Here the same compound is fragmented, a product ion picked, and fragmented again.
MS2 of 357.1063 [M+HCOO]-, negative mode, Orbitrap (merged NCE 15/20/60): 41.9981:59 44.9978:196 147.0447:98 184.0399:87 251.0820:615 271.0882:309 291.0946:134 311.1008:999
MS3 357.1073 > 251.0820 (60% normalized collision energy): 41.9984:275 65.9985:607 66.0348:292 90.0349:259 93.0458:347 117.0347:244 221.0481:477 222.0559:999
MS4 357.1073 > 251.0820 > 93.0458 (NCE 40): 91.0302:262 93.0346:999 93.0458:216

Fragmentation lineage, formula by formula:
C16H16F3N2O4- -(CH5F3O2)-> C15H11N2O2- -(C10H6O2)-> C5H5N2-
FORMULA: C15H15F3N2O2
SMILES: N#CCCCNC(=O)C1Cc2ccccc2OC1C(F)(F)F
